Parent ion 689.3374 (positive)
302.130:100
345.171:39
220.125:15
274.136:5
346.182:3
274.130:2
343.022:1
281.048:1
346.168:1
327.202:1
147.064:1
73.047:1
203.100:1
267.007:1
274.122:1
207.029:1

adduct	[2M+H]+
formula	C18H21FN4O2
fragments	302.130 C16H17FN3O2+
groups	amide, lactam, benzene ring, piperidine, imidazole, aryl fluoride
name	4-[4-(4-fluoro-1H-1,3-benzodiazol-2-yl)piperidine-1-carbonyl]-1-methylpyrrolidin-2-one
smiles	C1(=O)CC(C(=O)N2CCC(c3nc4c(F)cccc4[nH]3)CC2)CN1C
instrument	Bruker timsTOF Pro 2
collision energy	60 eV
ccs	238.3
